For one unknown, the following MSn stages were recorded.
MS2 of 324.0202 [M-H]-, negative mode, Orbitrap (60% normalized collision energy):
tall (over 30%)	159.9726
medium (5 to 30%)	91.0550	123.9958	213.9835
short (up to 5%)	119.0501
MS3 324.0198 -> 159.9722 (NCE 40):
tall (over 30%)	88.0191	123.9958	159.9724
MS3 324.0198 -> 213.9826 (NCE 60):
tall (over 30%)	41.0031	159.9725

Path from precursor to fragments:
C15H12Cl2NO3- -(C9H8O3)-> C6H4Cl2N-
C15H12Cl2NO3- -(C6H6O2)-> C9H6Cl2NO-
- Formula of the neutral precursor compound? C15H13Cl2NO3
- Output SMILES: O=C(O)C1C2C=CC(C2)C1C(=O)Nc1ccc(Cl)c(Cl)c1
